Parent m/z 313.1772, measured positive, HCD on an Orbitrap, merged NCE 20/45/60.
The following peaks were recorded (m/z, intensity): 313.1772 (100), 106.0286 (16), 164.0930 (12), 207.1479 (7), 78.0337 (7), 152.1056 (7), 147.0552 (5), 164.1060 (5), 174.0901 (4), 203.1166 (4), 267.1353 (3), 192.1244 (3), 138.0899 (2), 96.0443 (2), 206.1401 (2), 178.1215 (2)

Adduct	[M+H]+
Formula	C16H20N6O
Smiles	CN(C)c1nc(N2CCCC2)ncc1NC(=O)c1cccnc1
